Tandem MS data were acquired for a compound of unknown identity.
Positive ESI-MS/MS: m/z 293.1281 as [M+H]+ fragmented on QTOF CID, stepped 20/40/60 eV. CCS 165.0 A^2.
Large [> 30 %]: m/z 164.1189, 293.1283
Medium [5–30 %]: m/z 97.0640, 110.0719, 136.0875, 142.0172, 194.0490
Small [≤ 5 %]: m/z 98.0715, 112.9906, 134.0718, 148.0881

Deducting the [M+H]+ adduct from the precursor gives 293.1281 - 1.0073 = 292.1208 Da.
The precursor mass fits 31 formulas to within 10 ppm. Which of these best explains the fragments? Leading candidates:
C10H20N4O4S +1.0 ppm, 95%
C9H18FN6O2P -1.6 ppm, 89%
C13H17ClN6 +1.7 ppm, 98%
Formula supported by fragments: C13H17ClN6, +1.7 ppm, RDBE 8.
Main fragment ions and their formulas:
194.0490 C9H9ClN3+, loss of C4H9N3
164.1189 C9H14N3+, loss of C4H4ClN3
142.0172 C5H5ClN3+, loss of C8H13N3
136.0875 C7H10N3+, loss of C6H8ClN3
112.9906 C4H2ClN2+, loss of C9H16N4
110.0719 C5H8N3+, loss of C8H10ClN3
98.0715 C4H8N3+, loss of C9H10ClN3
97.0640 C4H7N3+, loss of C9H11ClN3
Each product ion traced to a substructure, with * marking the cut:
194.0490 *C1CCN(c2ncc(Cl)cn2)CC1
164.1189 *CCC(CC*)Cc1nncn1C
112.9906 *c1ncc(Cl)cn1
110.0719 *C(*)Cc1nncn1C
Everything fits 5-chloro-2-{4-[(4-methyl-4H-1,2,4-triazol-3-yl)methyl]piperidin-1-yl}pyrimidine, C13H17ClN6, SMILES Cn1cnnc1CC1CCN(c2ncc(Cl)cn2)CC1.
